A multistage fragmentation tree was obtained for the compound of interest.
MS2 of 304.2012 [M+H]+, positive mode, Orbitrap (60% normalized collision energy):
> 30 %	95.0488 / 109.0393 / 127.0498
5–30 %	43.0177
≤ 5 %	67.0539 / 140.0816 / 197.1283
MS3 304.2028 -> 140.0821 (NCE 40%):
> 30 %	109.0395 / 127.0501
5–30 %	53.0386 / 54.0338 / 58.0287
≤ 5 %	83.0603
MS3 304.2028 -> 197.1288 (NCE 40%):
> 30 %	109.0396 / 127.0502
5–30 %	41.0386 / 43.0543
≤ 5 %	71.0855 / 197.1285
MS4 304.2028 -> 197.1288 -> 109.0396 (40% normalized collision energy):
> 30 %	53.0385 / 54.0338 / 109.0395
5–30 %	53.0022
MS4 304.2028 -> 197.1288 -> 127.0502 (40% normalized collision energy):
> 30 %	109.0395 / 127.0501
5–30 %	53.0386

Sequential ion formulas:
C17H26N3O2+ -(C11H16O)-> C6H10N3O+
Deduce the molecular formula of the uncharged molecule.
C17H25N3O2
In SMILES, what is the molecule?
CCC(CC)n1nc(C(=O)N(C)Cc2ccc(C)o2)cc1C
